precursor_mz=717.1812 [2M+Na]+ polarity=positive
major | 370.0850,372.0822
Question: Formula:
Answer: C15H22ClNO4S
Question: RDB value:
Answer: 5
Question: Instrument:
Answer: Bruker timsTOF Pro 2
Question: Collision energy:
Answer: 40 eV
Question: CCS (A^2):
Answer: 257.7
